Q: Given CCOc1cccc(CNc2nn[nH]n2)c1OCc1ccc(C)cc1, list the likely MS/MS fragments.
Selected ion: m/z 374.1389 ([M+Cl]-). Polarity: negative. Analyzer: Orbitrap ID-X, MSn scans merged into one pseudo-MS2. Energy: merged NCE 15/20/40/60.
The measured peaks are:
# m/z;Abund;annotation
42.0093;0.044;
84.0313;0.136;CH2N5-
121.0288;0.177;
234.0992;0.105;C10H12N5O2-
338.1624;1.000;C18H20N5O2-
